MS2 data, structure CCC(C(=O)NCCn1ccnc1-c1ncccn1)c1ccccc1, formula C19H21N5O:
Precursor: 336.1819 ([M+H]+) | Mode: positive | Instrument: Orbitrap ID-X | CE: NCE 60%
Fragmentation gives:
Strong: 91.054 147.066 | Medium: 119.085 161.084 190.123 | Weak: 44.050 72.044 120.056
